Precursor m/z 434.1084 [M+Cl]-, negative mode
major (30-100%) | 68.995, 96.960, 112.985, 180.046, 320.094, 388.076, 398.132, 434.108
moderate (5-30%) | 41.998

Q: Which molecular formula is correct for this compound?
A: C21H19F2N3O3
Q: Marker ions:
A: 41.998 = cyanate
Q: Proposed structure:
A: O=C(NCc1ccc(Oc2cccnc2)c(F)c1)NCC(O)c1ccc(F)cc1
Q: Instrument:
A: Orbitrap ID-X
Q: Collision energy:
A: NCE 20/30/60 merged
